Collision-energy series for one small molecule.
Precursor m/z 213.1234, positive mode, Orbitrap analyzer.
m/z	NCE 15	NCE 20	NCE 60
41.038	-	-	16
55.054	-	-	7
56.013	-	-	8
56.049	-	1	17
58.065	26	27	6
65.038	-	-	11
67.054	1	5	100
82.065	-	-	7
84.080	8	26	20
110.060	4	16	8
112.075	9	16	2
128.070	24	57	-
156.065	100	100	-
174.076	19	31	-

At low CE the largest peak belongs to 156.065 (C7H10NO3+); by high CE, 67.054 (C5H7+) is largest.
- What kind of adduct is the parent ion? [M+H]+
- Which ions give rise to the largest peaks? 156.065 C7H10NO3+; 128.070 C6H10NO2+; 112.075 C6H10NO+; 110.060 C6H8NO+; 84.080 C5H10N+; 67.054 C5H7+; 65.038 C5H5+; 58.065 C3H8N+
- Neutral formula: C10H16N2O3
- Write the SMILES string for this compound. O=C(O)C1CCN(C(=O)NC2CC2)CC1
